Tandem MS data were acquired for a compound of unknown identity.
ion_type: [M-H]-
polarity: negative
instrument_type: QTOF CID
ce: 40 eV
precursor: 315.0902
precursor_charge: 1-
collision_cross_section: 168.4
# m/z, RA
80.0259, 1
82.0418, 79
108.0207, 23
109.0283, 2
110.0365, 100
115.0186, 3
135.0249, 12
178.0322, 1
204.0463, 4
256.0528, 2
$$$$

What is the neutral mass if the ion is [M-H]-? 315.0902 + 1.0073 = 316.0975 Da.
We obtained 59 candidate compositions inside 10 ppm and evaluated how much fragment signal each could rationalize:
C16H17N2O3P -0.6 ppm, 100%
C15H13FN4O3 +1.0 ppm, 100%
C11H12N10S +2.4 ppm, 100%
C18H12N4O2 +4.6 ppm, 100%
C11H12N10S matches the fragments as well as C15H13FN4O3; still, the formula is C15H13FN4O3 (+1.0 ppm, RDBE 11).
How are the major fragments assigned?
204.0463 C11H7FNO2-, loss of C4H5N3O
135.0249 C8H4FO-, loss of C7H8N4O2
110.0365 C4H4N3O-, loss of C11H8FNO2
108.0207 C4H2N3O-, loss of C11H10FNO2
Each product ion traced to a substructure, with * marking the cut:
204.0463 *CCN(*)C(=O)c1ccc(F)c2occc12
135.0249 *c1ccc(F)c2occc12
110.0365 *OCC(*)c1nc[nH]n1
108.0207 *OCC(*)c1nc[nH]n1
Correct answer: O=C(c1ccc(F)c2occc12)N1CCOCC1c1nc[nH]n1 with formula C15H13FN4O3
